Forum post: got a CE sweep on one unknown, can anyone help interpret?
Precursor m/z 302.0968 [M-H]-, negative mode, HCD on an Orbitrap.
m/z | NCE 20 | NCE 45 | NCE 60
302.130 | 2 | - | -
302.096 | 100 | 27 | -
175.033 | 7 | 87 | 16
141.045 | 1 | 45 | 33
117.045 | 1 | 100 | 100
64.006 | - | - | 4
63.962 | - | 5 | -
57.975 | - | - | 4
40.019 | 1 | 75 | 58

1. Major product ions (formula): 175.033 C9H7N2S-, 40.019 C2H2N-
2. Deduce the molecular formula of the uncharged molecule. C15H17N3O2S
3. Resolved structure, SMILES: O=C(NCC1CCCO1)c1csc(Nc2ccccc2)n1
